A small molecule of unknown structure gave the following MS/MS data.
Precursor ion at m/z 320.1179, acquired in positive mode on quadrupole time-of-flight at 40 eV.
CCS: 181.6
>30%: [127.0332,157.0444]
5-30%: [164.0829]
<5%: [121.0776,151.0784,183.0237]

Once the [M+H]+ adduct is accounted for, M = 320.1179 - 1.0073 = 319.1106 Da.
53 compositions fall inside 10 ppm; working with C14H17N5O2S (+1.0 ppm; RDBE 9).
Here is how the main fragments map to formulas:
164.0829 C8H10N3O+, loss of C6H8N2OS
157.0444 C6H9N2OS+, loss of C8H9N3O
127.0332 C5H7N2S+, loss of C9H11N3O2
121.0776 C7H9N2+, loss of C7H9N3O2S
Substructure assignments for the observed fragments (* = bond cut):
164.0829 *C(=O)NC1CCc2[nH]ncc2C1
157.0444 *Nc1nc2c(s1)COCC2
121.0776 *C1CCc2[nH]ncc2C1
Best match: 1-{4H,6H,7H-pyrano[4,3-d][1,3]thiazol-2-yl}-3-(4,5,6,7-tetrahydro-1H-indazol-5-yl)urea (C14H17N5O2S), SMILES O=C(Nc1nc2c(s1)COCC2)NC1CCc2[nH]ncc2C1
